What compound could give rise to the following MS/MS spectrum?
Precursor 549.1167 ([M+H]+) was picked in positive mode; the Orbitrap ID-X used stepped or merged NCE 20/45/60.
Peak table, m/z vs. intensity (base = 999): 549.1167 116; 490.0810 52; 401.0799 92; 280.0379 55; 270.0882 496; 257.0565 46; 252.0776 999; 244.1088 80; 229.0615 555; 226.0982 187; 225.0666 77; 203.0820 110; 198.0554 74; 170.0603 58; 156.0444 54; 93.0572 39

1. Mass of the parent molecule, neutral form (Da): 548.1095
2. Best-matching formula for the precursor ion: C23H17F8N4O3+
3. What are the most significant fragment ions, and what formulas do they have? 490.0810 C21H12F8N3O2+, 270.0882 C14H12N3O3+, 198.0554 C12H8NO2+, 170.0603 C11H8NO+
4. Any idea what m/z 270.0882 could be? C14H12N3O3+
5. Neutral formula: C23H16F8N4O3
6. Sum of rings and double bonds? 14
7. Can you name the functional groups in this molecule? amide; urea; benzene ring; pyridine; trifluoromethyl; aryl fluoride
8. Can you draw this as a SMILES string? c1cc(Oc2ccnc(C(=O)NC)c2)ccc1NC(=O)Nc1cc(C(F)(C(F)(F)F)C(F)(F)F)ccc1F
9. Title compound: APS6-45
